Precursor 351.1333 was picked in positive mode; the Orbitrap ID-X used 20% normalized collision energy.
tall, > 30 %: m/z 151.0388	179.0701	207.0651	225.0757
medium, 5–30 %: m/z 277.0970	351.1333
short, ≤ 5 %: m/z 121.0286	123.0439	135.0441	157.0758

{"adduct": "[M+H]+", "candidate_formulas": "C20H18N2O4 (-1.8 ppm), C13H23F4O4P (-2.8 ppm), C13H23FN4O2S2 (+3.9 ppm); 41 CHNOPSFCl formulas within 5 ppm", "formula": "C20H18N2O4", "groups": "ester, ketone, benzene ring, pyrazole", "smiles": "CCOC(=O)COc1ccccc1C(=O)c1cnn(-c2ccccc2)c1"}
